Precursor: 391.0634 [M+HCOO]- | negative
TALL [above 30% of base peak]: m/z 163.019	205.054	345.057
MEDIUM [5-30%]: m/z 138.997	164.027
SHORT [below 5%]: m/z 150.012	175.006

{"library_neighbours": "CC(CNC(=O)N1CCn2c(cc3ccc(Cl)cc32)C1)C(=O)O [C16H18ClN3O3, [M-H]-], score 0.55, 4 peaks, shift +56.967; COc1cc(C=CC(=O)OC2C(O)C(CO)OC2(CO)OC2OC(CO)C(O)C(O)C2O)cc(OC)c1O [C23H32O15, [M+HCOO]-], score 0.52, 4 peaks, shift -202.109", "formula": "C16H15ClN4OS", "fragments": "345.057 C16H14ClN4OS-, 205.054 C11H10ClN2-, 138.997 C5H3N2OS-", "groups": "urea, benzene ring, indole, thiazole, aryl chloride", "smiles": "O=C(NCc1cscn1)N1CCn2c(cc3c(Cl)cccc32)C1", "instrument": "Bruker timsTOF Pro 2", "collision_energy": "stepped 20/40/60 eV", "ccs": "193.0"}
